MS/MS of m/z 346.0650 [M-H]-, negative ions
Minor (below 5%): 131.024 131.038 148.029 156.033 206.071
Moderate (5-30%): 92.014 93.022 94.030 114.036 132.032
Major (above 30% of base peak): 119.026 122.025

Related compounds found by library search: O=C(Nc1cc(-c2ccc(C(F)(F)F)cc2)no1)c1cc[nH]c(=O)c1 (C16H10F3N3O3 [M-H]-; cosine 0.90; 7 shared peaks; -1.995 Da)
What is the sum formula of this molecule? C16H11F2N3O4
Ring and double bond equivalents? 12
Contained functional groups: amide; benzene ring; pyridine
Canonical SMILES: O=C(Nc1cc(-c2ccc(OC(F)F)cc2)no1)c1cc[nH]c(=O)c1
MS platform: Bruker timsTOF Pro 2
CE: 60 eV
CCS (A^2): 181.0
